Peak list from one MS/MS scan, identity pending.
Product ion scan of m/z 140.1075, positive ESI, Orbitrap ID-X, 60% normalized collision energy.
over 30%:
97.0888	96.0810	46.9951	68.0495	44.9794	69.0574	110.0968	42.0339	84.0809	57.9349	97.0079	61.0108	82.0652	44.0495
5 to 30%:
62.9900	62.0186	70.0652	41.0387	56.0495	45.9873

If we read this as [M+H-H2O]+, the neutral should be 140.1075 + 17.0033 = 157.1108 Da.
At 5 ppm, C8H15NO2 stands as the lone formula (error +3.2 ppm, RDBE 2).
MS2 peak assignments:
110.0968 C7H12N+, loss of formaldehyde (CH2O)
97.0888 C6H11N+, loss of C2H3O
96.0810 C6H10N+, loss of C2H4O
69.0574 C4H7N+, loss of C4H7O
68.0495 C4H6N+, loss of C4H8O
These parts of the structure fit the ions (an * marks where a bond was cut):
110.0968 *CCC1CCCN1C
97.0888 *CC1CCCN1C
96.0810 *CC1CCCN1C
69.0574 *C1CCCN1*
It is 3-(1-methylpyrrolidin-2-yl)propanoic acid, C8H15NO2; SMILES string CN1CCCC1CCC(=O)O.
